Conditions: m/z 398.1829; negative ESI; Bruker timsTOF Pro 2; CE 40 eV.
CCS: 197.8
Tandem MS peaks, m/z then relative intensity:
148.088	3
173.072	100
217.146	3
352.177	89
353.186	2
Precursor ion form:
[M+HCOO]-
Neutral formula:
C19H23N5O2
Can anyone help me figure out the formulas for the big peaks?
352.177 C19H22N5O2-, 173.072 C10H9N2O-, 148.088 C8H10N3-
Structural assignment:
Cn1cnnc1C1CC(O)C(CNC(=O)c2cccc3c2ccn3C)C1
